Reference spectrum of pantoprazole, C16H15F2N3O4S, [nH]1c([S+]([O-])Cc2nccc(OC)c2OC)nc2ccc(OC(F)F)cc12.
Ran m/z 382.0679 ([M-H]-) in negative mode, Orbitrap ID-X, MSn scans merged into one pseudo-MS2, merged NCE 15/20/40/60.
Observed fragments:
229.996/100 161.015/66 141.009/26 113.014/24 209.990/14 89.998/12 161.989/11 147.020/10
